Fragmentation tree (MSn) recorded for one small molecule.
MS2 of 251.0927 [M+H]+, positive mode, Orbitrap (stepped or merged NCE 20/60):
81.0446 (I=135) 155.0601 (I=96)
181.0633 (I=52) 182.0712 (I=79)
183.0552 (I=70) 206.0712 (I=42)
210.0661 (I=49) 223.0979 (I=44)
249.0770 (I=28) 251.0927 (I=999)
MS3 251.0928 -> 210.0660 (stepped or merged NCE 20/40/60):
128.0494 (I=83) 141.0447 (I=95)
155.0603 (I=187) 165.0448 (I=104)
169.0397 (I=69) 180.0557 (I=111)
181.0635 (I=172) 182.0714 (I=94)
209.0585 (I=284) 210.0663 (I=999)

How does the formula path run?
C14H11N4O+ -(C2H3N)-> C12H8N3O+
Molecular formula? C14H10N4O. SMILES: Cc1[nH]c(=O)c(C#N)cc1-c1ccc2nccn2c1. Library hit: Olprinone.
